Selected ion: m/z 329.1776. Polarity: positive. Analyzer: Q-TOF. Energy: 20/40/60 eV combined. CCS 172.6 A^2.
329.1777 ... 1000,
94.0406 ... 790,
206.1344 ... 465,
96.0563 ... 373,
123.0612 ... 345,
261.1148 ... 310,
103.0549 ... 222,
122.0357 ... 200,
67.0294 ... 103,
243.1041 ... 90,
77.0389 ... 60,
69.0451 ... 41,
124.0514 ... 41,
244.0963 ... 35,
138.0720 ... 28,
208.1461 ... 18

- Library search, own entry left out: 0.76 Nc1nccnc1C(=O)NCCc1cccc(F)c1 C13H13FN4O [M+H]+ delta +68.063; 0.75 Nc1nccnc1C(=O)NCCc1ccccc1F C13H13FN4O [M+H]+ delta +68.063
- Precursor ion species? [M+H]+
- Deduce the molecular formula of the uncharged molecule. C18H21FN4O
- Formula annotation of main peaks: 261.1148 C13H14FN4O+, 206.1344 C13H17FN+, 123.0612 C8H8F+
- Interpret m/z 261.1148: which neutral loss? C5H8
- Name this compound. 3-amino-N-cyclopentyl-N-[2-(3-fluorophenyl)ethyl]pyrazine-2-carboxamide
- Report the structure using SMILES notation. C1(N(CCc2cccc(F)c2)C(=O)c2nccnc2N)CCCC1
